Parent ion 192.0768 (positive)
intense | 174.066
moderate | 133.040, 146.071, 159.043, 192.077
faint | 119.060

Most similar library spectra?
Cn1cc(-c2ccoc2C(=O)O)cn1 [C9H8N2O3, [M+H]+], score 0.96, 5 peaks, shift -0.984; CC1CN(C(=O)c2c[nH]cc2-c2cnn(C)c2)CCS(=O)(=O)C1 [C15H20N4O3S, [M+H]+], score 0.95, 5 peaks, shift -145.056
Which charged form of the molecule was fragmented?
[M+H]+
Which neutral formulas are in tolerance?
C9H9N3O2 (+0.2 ppm)
Provide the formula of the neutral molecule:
C9H9N3O2
Main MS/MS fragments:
174.066 C9H8N3O+; 159.043 C8H5N3O+; 146.071 C8H8N3+
Compound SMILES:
Cn1cc(-c2c[nH]cc2C(=O)O)cn1
Instrument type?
Orbitrap ID-X
Energy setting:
NCE 30%
